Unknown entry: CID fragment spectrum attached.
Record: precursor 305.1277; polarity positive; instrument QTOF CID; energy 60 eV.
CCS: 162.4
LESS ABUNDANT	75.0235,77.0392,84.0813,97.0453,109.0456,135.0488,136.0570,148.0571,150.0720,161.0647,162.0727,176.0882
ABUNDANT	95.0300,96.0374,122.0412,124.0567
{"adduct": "[M+H]+", "neutral_mass": "304.1199", "fragments": "124.0567 C4H8F2NO+; 122.0412 C4H6F2NO+; 95.0300 C3H5F2O+", "formula": "C14H16F4N2O", "groups": "amide, aniline nitrogen, benzene ring, pyrrolidine, trifluoromethyl, aryl fluoride", "smiles": "O=C(CC(F)(F)F)NCC1CCN(c2ccc(F)cc2)C1"}
